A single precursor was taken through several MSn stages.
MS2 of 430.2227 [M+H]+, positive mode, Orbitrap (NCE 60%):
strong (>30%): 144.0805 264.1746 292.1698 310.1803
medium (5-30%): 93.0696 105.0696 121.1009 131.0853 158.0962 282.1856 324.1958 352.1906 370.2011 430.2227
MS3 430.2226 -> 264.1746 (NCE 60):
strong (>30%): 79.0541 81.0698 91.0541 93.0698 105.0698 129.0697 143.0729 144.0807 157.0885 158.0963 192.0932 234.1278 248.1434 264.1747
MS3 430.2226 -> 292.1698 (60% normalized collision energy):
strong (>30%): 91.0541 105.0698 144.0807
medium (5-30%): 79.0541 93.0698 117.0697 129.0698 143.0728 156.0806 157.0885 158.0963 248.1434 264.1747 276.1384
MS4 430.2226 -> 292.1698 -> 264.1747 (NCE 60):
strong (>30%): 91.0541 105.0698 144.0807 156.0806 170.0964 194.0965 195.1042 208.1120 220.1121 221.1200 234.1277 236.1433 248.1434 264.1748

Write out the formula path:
C24H32NO6+ -(C5H10O6)-> C19H22N+
C24H32NO6+ -(C4H10O5)-> C20H22NO+ -(CO)-> C19H22N+
Molecular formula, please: C24H31NO6
Library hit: Guan-fu base A
Identify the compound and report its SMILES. C(C)(=O)OC1CC2(C)CN3C4CC56CC(=C)C7C(O)C5C(C1)(C42)C3C6(O)C7OC(C)=O
